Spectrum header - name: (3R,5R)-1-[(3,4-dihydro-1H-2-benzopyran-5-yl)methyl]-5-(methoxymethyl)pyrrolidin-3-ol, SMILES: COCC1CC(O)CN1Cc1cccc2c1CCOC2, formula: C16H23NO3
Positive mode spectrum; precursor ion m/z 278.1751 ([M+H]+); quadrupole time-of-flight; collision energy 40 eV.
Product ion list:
mz|I(rel)|label
91.055|9|C7H7+
115.055|22|C9H7+
117.071|100|C9H9+
119.085|3|C9H11+
147.081|17|C10H11O+
Ion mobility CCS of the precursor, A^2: 162.5
